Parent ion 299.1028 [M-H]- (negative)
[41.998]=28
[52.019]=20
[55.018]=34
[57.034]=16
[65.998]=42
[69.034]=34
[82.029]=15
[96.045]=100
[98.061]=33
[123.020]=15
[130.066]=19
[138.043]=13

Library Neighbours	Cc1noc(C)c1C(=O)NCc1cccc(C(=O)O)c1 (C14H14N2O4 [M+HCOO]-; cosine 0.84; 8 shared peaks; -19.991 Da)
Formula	C16H16N2O4
Fragments	96.045 C5H6NO-; 65.998 C3NO-; 55.018 C3H3O-
Rdbe	10
Smiles	c12ccccc1C(NC(=O)c1c(C)noc1C)(C(=O)O)CC2
Instrument	Orbitrap ID-X
Collision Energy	NCE 60%
